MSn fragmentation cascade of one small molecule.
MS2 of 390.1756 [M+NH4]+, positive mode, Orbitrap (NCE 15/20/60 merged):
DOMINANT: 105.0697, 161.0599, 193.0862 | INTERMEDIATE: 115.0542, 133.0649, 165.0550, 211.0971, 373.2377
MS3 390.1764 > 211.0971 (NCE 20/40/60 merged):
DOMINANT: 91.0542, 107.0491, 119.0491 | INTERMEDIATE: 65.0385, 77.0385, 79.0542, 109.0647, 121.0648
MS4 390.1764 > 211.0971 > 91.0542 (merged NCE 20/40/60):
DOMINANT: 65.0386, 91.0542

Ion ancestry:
C17H28NO9+ -(C6H13NO5)-> C11H15O4+ -(C4H8O4)-> C7H7+
- What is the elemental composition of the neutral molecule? C17H24O9
- Compound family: Carbohydrates and carbohydrate conjugates
- Resolved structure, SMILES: COc1cc(C=CCO)cc(OC)c1OC1OC(CO)C(O)C(O)C1O
- State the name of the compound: Syringin
- From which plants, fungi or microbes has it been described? Eleutherococcus senticosus, Viscum album, Magnolia obovata and 79 more
